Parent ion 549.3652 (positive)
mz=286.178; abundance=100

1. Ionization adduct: [2M+Na]+
2. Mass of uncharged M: 263.1885
3. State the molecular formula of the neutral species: C16H25NO2
4. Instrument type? Bruker timsTOF Pro 2
5. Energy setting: 40 eV
6. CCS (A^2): 240.5
